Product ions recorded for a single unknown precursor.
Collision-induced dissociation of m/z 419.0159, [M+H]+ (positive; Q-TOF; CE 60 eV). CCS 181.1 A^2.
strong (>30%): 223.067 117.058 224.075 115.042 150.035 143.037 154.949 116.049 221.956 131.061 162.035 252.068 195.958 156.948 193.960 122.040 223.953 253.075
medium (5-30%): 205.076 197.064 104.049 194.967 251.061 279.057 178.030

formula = C17H12BrFN4O3
smiles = COC(=O)c1cc(NC(=O)c2cn(-c3ccccc3Br)nn2)ccc1F
